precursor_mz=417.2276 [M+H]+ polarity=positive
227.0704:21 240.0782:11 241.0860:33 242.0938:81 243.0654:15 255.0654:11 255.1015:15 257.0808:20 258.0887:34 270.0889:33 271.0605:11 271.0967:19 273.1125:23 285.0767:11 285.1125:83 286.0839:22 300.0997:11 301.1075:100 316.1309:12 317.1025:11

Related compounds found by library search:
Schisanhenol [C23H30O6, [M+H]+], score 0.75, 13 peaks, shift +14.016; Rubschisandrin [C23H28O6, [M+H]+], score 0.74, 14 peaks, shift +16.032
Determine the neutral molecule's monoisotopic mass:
416.2199
Best-fit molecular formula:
C24H32O6
Parent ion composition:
C24H33O6+
Assign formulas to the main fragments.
301.1075 C17H17O5+; 285.1125 C17H17O4+; 270.0889 C16H14O4+
Hydrogen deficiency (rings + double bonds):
9
Compound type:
Phenylpropanoids and polyketides > Tannins > Hydrolyzable tannins
Biosynthetic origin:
Shikimates and Phenylpropanoids; Lignans
Substructures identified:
methoxy, benzene ring
Best-matching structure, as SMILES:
COc1cc2c(c(OC)c1OC)-c1c(cc(OC)c(OC)c1OC)CC(C)C(C)C2
Compound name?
schisandrin A
Detected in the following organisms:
Schisandra chinensis, Schisandra rubriflora and others
Instrument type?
Orbitrap ID-X
Which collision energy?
60% (normalized)
